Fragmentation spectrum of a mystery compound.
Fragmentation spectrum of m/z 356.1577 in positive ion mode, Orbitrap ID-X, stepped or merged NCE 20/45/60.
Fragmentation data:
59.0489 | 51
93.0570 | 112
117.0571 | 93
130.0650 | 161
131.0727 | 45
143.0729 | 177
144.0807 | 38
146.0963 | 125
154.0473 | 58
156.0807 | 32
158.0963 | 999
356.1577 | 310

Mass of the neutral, [M+H-H2O]+ basis: 356.1577 + 17.0033 = 373.1610 Da
formula_candidates=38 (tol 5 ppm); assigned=C17H22F3N3O3; error=-0.9 ppm; rdbe=7
Fragment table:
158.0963 C11H12N+, loss of C6H9F3N2O2
154.0473 C5H7F3NO+, loss of C12H14N2O
146.0963 C10H12N+, loss of C7H9F3N2O2
143.0729 C10H9N+, loss of C7H12F3N2O2
130.0650 C9H8N+, loss of C8H13F3N2O2
117.0571 C8H7N+, loss of C9H14F3N2O2
93.0570 C6H7N+, loss of C11H14F3N2O2
Interpreted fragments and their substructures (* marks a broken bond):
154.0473 *C(C)(C)NC(=O)C(F)(F)F
93.0570 *Cc1ccccn1
Result: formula C17H22F3N3O3, SMILES c1cccc(CC2(O)CCN(C(=O)C(C)(C)NC(=O)C(F)(F)F)CC2)n1
